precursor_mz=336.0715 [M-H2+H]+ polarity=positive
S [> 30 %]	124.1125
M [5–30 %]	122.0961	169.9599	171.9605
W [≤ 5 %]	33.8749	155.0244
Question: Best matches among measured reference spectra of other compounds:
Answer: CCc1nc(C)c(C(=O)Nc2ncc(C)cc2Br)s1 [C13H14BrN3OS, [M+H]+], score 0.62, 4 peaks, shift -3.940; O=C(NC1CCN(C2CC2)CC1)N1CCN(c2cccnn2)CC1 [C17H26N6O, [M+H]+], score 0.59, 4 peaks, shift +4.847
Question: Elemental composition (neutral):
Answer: C15H20BrN3O
Question: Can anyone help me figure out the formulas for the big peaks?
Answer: 169.9599 C6H5BrN+, 124.1125 C8H14N+, 122.0961 C8H12N+
Question: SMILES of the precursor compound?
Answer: O=C(NCc1ncccc1Br)C12CCCCC1NCC2
Question: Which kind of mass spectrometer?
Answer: Bruker timsTOF Pro 2
Question: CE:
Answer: 40 eV
Question: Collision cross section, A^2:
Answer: 172.7
